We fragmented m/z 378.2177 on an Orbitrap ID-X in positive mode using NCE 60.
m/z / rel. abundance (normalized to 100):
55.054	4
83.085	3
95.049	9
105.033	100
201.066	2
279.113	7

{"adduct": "[M+H]+", "formula": "C23H27N3O2", "groups": "amide; urea; benzene ring", "smiles": "O=C(Nc1ccc2c(c1)CN(C(=O)c1ccccc1)CC2)NC1CCCCC1"}
